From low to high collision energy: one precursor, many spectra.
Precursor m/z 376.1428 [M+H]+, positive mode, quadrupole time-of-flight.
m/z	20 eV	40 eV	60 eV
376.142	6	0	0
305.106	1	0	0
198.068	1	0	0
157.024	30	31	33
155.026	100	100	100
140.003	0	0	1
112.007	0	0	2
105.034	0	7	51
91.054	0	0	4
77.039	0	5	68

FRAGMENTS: 155.026 C8H8ClO+, 105.034 C7H5O+, 77.039 C6H5+
FORMULA: C19H22ClN3O3
SMILES: COc1ccc(CN(C)CC(=O)Nc2ccc(NC(C)=O)cc2)cc1Cl
